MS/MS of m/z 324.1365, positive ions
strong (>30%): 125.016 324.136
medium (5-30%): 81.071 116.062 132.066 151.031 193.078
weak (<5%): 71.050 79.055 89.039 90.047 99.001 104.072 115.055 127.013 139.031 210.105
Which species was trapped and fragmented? [M+H]+. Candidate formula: C17H22ClNO3. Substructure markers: 125.016 = chlorobenzyl. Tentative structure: O=C(NC1CCCC(c2cccc(Cl)c2)C1)C1(O)CCOC1. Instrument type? Bruker timsTOF Pro 2. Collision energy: 20/40/60 eV combined. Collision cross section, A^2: 174.0.
